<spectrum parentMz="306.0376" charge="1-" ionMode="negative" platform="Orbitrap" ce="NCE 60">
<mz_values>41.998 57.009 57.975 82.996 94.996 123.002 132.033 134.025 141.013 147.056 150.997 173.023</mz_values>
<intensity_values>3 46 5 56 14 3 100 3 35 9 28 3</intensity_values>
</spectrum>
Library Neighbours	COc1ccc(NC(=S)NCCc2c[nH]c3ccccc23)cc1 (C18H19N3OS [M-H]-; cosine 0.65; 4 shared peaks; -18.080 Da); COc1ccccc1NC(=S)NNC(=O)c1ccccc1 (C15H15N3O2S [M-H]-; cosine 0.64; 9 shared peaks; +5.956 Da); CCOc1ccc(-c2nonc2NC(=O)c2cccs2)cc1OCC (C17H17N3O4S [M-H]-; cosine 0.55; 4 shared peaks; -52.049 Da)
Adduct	[M-H]-
Neutral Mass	307.0449
Formula	C13H13N3O2S2
Fragments	141.013 C5H5N2OS-; 123.002 C5H3N2S-; 94.996 C5H3S-; 82.996 C4H3S-; 57.975 CNS-; 57.009 CHN2O-; 41.998 CNO-
Smiles	c1(OC)ccc(NC(=S)NNC(=O)c2cccs2)cc1
